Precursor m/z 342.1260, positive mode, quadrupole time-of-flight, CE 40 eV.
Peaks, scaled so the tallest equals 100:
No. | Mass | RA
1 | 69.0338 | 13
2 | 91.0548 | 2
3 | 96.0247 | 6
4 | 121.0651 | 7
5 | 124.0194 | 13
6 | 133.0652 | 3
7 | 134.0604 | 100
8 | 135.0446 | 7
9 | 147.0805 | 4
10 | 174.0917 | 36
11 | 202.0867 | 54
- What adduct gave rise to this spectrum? [M+H]+
- State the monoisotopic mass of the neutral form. 341.1176
- Which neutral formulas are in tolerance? C18H16FN3O3 (+3.4 ppm), C16H13F2N7 (-3.9 ppm), C23H16FNO (-8.4 ppm); 64 CHNOPSFCl formulas within 10 ppm
- Identify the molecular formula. C18H16FN3O3
- Structure, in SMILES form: COc1ccc(-c2nc(CCNC(=O)c3cncc(F)c3)co2)cc1
